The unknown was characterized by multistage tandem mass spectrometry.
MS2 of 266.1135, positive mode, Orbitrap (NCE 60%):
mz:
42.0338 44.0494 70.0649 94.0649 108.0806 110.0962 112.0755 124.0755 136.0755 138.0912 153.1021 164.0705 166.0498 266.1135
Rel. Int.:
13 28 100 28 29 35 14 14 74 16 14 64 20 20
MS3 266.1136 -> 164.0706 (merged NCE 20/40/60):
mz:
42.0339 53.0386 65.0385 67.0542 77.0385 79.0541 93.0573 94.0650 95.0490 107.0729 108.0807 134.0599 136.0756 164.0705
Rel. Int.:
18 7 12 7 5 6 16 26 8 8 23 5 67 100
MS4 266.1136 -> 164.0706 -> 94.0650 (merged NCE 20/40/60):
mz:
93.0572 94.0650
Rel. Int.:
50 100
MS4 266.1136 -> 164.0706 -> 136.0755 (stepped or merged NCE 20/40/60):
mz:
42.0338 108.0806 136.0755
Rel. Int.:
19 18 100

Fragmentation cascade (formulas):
C12H16N3O4+ -(C3H6N2O2)-> C9H10NO2+ -(C3H2O2)-> C6H8N+
C12H16N3O4+ -(C3H6N2O2)-> C9H10NO2+ -(CO)-> C8H10NO+
Which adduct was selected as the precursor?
[M+H]+
Assigned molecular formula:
C12H15N3O4
Please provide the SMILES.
CN1CCC2(CC1)C1C(=O)NC(=O)C2C(=O)NC1=O
